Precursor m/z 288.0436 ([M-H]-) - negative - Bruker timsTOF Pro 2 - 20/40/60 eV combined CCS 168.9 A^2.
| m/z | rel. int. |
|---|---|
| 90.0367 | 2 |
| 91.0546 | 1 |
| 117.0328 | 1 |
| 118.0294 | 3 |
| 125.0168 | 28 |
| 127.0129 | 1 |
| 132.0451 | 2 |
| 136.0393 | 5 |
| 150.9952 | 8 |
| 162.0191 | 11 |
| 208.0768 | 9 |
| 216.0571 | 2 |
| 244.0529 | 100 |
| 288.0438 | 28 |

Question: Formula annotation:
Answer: C15H12ClNO3
Question: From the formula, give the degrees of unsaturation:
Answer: 10
Question: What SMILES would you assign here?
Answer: O=C(Cc1ccccc1Cl)Nc1cccc(C(=O)O)c1
